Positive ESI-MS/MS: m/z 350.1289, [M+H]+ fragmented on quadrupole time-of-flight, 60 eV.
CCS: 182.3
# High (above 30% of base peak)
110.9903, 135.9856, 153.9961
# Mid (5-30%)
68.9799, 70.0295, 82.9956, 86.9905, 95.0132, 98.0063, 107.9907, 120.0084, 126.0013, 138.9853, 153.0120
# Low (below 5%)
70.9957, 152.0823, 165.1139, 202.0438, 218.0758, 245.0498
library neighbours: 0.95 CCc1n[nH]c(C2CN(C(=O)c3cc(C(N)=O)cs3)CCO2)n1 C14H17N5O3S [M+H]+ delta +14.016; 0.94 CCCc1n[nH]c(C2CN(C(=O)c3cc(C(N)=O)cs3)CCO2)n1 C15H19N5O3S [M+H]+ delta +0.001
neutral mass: 349.1209
candidate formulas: C15H19N5O3S (+2.2 ppm), C11H23F3N3O2PS (+4.5 ppm), C22H20ClNO (-4.9 ppm); 79 CHNOPSFCl formulas within 10 ppm
formula: C15H19N5O3S
fragments: 153.9961 C6H4NO2S+, 135.9856 C6H2NOS+, 126.0013 C5H4NOS+, 110.9903 C5H3OS+, 82.9956 C4H3S+
name: 5-{2-[3-(propan-2-yl)-1H-1,2,4-triazol-5-yl]morpholine-4-carbonyl}thiophene-3-carboxamide
smiles: c1(C2CN(C(=O)c3cc(C(N)=O)cs3)CCO2)nc(C(C)C)n[nH]1
